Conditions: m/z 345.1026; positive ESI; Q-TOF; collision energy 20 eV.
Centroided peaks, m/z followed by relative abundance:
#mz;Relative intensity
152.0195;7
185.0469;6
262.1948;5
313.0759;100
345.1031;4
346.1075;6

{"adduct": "[M+H]+", "neutral_mass": "344.0943", "precursor_ion": "C16H17N4O3S+", "fragments": "313.0759 C15H13N4O2S+", "neutral_losses": "CH4O (methanol) to 313.0759", "formula": "C16H16N4O3S", "rdbe": "11", "groups": "amide, methoxy, benzene ring, thiazole", "smiles": "COC(C)c1nc(C)c(-c2nc(-c3ccc(C(N)=O)cc3)no2)s1"}
